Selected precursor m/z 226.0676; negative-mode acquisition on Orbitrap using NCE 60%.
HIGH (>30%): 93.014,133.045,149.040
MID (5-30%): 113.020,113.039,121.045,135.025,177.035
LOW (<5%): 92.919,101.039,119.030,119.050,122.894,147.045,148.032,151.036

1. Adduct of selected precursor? [M-H]-
2. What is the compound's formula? C11H11F2NO2
3. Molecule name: (3S,4R)-4-(2,4-DIFLUOROPHENYL)PYRROLIDINE-3-CARBOXYLIC ACID
4. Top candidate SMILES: O=C(O)C1CNCC1c1ccc(F)cc1F
